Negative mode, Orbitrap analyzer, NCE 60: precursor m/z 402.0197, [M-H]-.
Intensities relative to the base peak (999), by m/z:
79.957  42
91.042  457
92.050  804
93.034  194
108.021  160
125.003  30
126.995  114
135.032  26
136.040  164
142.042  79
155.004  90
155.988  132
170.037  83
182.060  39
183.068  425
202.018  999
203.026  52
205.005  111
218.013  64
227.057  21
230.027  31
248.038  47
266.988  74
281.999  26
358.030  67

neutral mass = 403.0281
precursor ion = C19H13ClNO5S-
fragments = 93.034 C6H5O-; 92.050 C6H6N-; 91.042 C6H5N-
formula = C19H14ClNO5S
rdbe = 13
groups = carboxylic acid, aniline nitrogen, sulfonamide, benzene ring, aryl chloride
smiles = O=C(O)c1cccc(NS(=O)(=O)c2ccc(Oc3ccccc3Cl)cc2)c1
